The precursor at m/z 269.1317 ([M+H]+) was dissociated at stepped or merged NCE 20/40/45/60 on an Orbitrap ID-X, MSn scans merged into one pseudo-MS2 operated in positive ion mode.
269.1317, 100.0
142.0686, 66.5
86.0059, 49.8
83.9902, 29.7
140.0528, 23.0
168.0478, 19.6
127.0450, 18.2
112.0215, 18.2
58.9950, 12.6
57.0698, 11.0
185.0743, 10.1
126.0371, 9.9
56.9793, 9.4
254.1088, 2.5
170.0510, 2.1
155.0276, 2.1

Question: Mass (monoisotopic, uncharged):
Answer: 268.1245
Question: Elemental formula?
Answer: C13H20N2O2S
Question: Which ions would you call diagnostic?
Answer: 57.0698 = butyl cation
Question: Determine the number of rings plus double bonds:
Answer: 5
Question: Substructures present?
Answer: amide, thiazole
Question: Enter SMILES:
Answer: CC(C)(C)c1ncc(C(=O)NCC2CCCO2)s1
